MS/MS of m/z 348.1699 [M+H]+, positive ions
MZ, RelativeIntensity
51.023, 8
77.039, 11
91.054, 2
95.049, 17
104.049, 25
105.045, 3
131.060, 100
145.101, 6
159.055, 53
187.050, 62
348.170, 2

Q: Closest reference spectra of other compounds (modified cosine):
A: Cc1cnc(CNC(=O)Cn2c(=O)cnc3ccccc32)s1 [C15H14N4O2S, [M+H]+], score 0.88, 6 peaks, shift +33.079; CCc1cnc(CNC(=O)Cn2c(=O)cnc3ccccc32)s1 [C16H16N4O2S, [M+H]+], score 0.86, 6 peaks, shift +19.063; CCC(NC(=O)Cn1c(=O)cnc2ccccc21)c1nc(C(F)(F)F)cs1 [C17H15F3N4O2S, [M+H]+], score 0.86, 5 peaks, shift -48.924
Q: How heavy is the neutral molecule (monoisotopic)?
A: 347.1634
Q: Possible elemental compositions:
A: C21H21N3O2 (-2.2 ppm), C14H18FN9O (+2.3 ppm), C14H26FN5S2 (+3.6 ppm), C14H21N9S (-4.1 ppm), C16H24F3N3S (-4.8 ppm); 25 CHNOPSFCl formulas within 5 ppm
Q: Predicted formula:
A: C21H21N3O2
Q: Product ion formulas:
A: 187.050 C10H7N2O2+; 159.055 C9H7N2O+; 145.101 C11H13+; 131.060 C8H7N2+; 104.049 C7H6N+; 95.049 C6H7O+; 77.039 C6H5+; 51.023 C4H3+
Q: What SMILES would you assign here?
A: CC1(C)CN(C(=O)Cn2c(=O)cnc3ccccc32)C1c1ccccc1
Q: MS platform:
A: Orbitrap ID-X, MSn scans merged into one pseudo-MS2
Q: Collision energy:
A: merged NCE 15/20/40/60
